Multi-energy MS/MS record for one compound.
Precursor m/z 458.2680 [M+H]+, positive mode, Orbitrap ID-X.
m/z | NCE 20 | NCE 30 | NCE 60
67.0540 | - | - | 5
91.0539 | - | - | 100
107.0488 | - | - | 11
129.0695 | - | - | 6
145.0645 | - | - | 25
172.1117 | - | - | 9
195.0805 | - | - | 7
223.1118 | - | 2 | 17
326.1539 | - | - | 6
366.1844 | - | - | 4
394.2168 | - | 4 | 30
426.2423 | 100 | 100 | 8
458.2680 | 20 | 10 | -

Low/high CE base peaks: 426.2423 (C29H32NO2+) / 91.0539 (C7H7+).
Fragments	426.2423 C29H32NO2+; 394.2168 C28H28NO+; 223.1118 C16H15O+; 145.0645 C10H9O+; 107.0488 C7H7O+; 91.0539 C7H7+
Formula	C30H35NO3
Smiles	COC(OC)C1CCN(c2ccc(C3c4ccc(O)cc4CCC3c3ccccc3)cc2)CC1
Name	(5R,6S)-5-(4-(4-(Dimethoxymethyl)piperidin-1-yl)phenyl)-6-phenyl-5,6,7,8-tetrahydronaphthalen-2-ol
